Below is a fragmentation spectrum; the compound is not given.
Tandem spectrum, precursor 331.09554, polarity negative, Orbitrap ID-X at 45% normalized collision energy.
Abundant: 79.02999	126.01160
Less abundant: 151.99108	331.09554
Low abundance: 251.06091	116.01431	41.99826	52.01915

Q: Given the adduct [M-H]-, what is the neutral mass? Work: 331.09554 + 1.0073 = 332.1028 Da.
Taking C16H17ClN4O2 from the 41 candidates at 5 ppm (-3.6 ppm error, RDBE 10).
Proposed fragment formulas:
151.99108 C7H3ClNO-, loss of C9H13N3O
126.01160 C6H5ClN-, loss of C10H11N3O2
116.01431 C7H2NO-, loss of C9H14ClN3O
79.02999 C4H3N2-, loss of C12H13ClN2O2
41.99826 CNO-, loss of C15H16ClN3O; cyanate
Fragments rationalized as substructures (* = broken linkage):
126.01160 *Nc1ccc(*)c(Cl)c1
79.02999 *c1ccnnc1
Structure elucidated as CC(C)CNC(=O)c1ccc(NC(=O)c2ccnnc2)cc1Cl; its formula is C16H17ClN4O2.
